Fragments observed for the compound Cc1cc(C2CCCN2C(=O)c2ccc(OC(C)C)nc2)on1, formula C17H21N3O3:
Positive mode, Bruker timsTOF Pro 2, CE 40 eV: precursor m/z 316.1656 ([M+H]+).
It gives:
70.0655 [0.224]
84.0446 [0.023]
94.0292 [0.089]
96.0813 [0.045]
108.0815 [0.030]
112.0765 [0.101]
122.0244 [1.000]
124.0764 [0.170]
136.0761 [0.081]
153.1034 [0.040]
